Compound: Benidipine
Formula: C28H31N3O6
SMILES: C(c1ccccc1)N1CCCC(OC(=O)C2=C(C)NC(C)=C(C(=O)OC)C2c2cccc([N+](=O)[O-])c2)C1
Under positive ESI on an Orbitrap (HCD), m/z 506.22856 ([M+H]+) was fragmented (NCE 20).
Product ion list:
below 5% | 91.05446
5-30% | 315.09738 / 506.22882
above 30% of base peak | 174.12752 / 192.13802
